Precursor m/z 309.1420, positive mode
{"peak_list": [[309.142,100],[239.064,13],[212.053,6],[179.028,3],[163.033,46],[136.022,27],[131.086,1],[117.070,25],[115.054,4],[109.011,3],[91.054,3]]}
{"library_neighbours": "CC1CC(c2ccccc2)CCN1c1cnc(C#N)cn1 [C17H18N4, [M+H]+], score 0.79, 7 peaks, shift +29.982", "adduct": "[M+H]+", "formula": "C19H20N2S", "fragments": "239.064 C14H11N2S+; 212.053 C13H10NS+; 163.033 C8H7N2S+; 136.022 C7H6NS+; 117.070 C9H9+; 115.054 C9H7+", "rdbe": "11", "smiles": "CC(C)C1CN2C(=NC1c1ccccc1)Sc1ccccc12", "instrument": "Orbitrap ID-X", "collision_energy": "merged NCE 20/45/60"}
